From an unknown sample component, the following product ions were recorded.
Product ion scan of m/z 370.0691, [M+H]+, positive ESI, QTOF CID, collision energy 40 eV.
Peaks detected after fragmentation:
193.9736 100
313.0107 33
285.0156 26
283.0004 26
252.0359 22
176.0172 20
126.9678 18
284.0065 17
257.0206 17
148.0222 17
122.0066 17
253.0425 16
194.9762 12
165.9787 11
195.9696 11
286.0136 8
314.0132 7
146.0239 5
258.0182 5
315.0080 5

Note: [M+H]+ assumed; M = 370.0691 - 1.0073 = 369.0618 Da.
Mass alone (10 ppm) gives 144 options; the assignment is C18H15N3O2S2, error +3.4 ppm, RDBE 13.
Main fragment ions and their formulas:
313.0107 C15H9N2O2S2+, loss of C3H7N
285.0156 C14H9N2OS2+, loss of C4H7NO
284.0065 C14H8N2OS2+, loss of C4H8NO
283.0004 C14H7N2OS2+, loss of C4H9NO
257.0206 C13H9N2S2+, loss of C5H7NO2
193.9736 C8H4NOS2+, loss of C10H12N2O
165.9787 C7H4NS2+, loss of C11H12N2O2
Product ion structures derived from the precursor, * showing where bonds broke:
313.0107 *C(=O)c1cccc(NC(=O)c2csc(-c3cccs3)n2)c1
285.0156 *c1cccc(NC(=O)c2csc(-c3cccs3)n2)c1
284.0065 *c1cccc(NC(=O)c2csc(-c3cccs3)n2)c1
283.0004 *c1cccc(NC(=O)c2csc(-c3cccs3)n2)c1
Spectrum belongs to N-[3-(cyclopropylcarbamoyl)phenyl]-2-(thiophen-2-yl)-1,3-thiazole-4-carboxamide (C18H15N3O2S2); structure given as N(C(=O)c1csc(-c2cccs2)n1)c1cccc(C(=O)NC2CC2)c1.
Remember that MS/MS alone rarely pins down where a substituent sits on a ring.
